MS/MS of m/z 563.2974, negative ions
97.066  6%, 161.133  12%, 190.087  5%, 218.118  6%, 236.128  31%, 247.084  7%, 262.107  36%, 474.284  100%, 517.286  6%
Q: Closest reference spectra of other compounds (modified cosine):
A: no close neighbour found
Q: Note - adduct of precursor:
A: [M+HCOO]-
Q: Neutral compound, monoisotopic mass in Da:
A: 518.2992
Q: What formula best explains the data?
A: C28H42N2O7
Q: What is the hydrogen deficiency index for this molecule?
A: 9
Q: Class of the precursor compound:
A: Macrolactams
Q: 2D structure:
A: O=C1Nc2cc(O)cc(c2)CC(C)CC(OC)C(O)C(C)C=C(C)C(OC(N)=O)C(OC)CCC=C1C
Q: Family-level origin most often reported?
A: Streptomycetaceae
Q: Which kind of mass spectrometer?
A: Orbitrap ID-X
Q: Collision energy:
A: stepped or merged NCE 15/20/60
